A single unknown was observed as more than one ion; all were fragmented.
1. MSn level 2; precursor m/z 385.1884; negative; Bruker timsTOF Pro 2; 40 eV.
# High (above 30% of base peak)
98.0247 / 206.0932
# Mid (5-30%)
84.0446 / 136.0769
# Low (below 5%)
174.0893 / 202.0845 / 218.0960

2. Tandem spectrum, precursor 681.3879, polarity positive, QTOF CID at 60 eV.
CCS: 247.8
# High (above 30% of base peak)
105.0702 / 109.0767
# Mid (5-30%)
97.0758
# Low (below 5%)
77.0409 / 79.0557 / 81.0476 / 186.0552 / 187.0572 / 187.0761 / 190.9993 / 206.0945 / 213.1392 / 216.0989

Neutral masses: 340.1902 from 385.1884 as [M+HCOO]-, 340.1903 from 681.3879 as [2M+H]+.
- Deduce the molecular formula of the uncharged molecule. C19H24N4O2
- Determine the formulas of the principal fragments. from the [M+HCOO]- precursor, 206.0932 C10H12N3O2-, 98.0247 C4H4NO2-, 84.0446 C4H6NO-
- Please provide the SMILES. CCn1cc(CNC(=O)C2CC(=O)N(Cc3ccc(C)cc3)C2)cn1
